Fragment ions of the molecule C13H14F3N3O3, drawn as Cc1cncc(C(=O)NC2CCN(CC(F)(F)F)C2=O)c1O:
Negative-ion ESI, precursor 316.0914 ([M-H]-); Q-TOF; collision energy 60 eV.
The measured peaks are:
(108.046 100%) [C6H6NO-], (107.038 64%) [C6H5NO-], (133.041 43%) [C7H5N2O-], (177.067 11%) [C9H9N2O2-], (132.032 5%) [C7H4N2O-], (117.045 5%) [C7H5N2-], (151.051 5%) [C7H7N2O2-], (173.071 3%) [C10H9N2O-],
(158.048 2%) [C9H6N2O-]
Collision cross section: 169.3
